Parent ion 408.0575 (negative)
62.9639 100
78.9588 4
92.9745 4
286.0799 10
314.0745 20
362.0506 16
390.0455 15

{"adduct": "[M-H]-", "neutral_mass": "409.0651", "formula": "C14H15F3N3O6P", "diagnostic_ions": "78.9588 = metaphosphate", "class": "Diazanaphthalenes / Benzodiazines", "groups": "aniline nitrogen; benzene ring; morpholine; trifluoromethyl", "name": "Fanapanel", "smiles": "O=c1[nH]c2cc(C(F)(F)F)c(N3CCOCC3)cc2n(CP(=O)(O)O)c1=O", "instrument": "Orbitrap ID-X", "collision_energy": "45% (normalized)"}
